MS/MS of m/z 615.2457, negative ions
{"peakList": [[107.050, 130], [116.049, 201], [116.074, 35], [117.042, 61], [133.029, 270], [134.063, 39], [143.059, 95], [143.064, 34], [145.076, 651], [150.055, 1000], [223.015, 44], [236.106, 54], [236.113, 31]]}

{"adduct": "[2M-H]-", "formula": "C17H16N4O2", "fragments": "143.064 C9H7N2-; 134.063 C8H8NO-", "rdbe": "12", "name": "2-(2-hydroxyphenyl)-N-[(1-phenyl-1H-1,2,3-triazol-4-yl)methyl]acetamide", "smiles": "O=C(Cc1ccccc1O)NCc1cn(-c2ccccc2)nn1", "instrument": "Bruker timsTOF Pro 2", "collision_energy": "60 eV", "ccs": "230.1"}
